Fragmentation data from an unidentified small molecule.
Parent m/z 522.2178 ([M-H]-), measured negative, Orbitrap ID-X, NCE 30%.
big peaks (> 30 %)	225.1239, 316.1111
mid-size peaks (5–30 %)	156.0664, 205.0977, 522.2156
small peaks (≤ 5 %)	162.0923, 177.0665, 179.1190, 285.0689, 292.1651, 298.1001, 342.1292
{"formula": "C27H33N5O4S", "smiles": "Cc1ncsc1-c1ccc(CNC(=O)C2CC(O)CN2C(=O)C(NC(=O)C2(C#N)CC2)C(C)(C)C)cc1"}
